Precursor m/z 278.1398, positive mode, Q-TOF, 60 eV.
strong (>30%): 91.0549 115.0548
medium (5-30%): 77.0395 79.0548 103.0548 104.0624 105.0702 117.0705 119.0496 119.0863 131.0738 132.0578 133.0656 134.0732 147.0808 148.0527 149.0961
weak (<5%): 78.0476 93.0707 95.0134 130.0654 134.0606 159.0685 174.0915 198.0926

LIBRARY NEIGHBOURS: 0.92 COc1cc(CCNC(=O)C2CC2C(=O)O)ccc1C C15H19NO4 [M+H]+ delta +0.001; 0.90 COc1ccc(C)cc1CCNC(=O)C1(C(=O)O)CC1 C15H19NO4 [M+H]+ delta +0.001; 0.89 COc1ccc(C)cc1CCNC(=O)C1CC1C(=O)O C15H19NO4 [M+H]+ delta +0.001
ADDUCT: [M+H]+
NEUTRAL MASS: 277.1314
CANDIDATE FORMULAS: C12H20FNO5 (-0.1 ppm), C13H24FNS2 (-3.2 ppm), C15H19NO4 (+4.0 ppm); 16 CHNOPSFCl formulas within 10 ppm
FORMULA: C15H19NO4
SMILES: COc1cc(CCNC(=O)C2(C(=O)O)CC2)ccc1C
